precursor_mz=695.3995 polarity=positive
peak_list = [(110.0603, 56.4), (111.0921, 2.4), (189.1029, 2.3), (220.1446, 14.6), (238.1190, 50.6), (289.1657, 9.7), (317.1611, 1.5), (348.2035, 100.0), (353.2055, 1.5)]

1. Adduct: [2M+H]+
2. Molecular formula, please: C17H25N5O3
3. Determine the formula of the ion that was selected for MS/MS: C34H51N10O6+
4. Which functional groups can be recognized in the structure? lactam; imide; urea; pyrazole
5. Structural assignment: C1(C)(C)NC(=O)N(CC2CC(=O)N(C)C2c2c(C)nn(C)c2C)C1=O
6. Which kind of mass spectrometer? Bruker timsTOF Pro 2
7. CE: 20/40/60 eV combined
8. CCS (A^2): 262.6
